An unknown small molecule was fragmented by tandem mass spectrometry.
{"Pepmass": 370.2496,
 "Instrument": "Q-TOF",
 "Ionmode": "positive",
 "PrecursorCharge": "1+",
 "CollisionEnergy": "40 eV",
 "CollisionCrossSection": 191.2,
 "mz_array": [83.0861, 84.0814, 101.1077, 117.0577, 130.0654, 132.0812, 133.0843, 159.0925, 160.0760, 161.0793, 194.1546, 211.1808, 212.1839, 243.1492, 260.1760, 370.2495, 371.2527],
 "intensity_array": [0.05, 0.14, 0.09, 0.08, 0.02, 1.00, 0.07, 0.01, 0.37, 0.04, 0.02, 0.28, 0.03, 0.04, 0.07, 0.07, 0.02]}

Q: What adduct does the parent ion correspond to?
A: [M+H]+
Q: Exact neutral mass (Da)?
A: 369.2416
Q: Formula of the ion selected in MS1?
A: C22H32N3O2+
Q: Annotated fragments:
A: 260.1760 C15H22N3O+; 211.1808 C12H23N2O+; 160.0760 C10H10NO+; 132.0812 C9H10N+; 117.0577 C8H7N+; 101.1077 C5H13N2+; 84.0814 C5H10N+; 83.0861 C6H11+
Q: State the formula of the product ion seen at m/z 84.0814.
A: C5H10N+
Q: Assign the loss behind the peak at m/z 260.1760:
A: C7H10O
Q: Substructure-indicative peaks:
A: 84.0814 = tetrahydropyridinium (piperidine type)
Q: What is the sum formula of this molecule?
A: C22H31N3O2
Q: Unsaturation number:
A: 9
Q: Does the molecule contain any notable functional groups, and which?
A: amide, pyridine, piperidine
Q: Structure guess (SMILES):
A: O=C(NC1CCN(C(=O)C2CCCc3cccnc32)CC1)C1CCCCC1
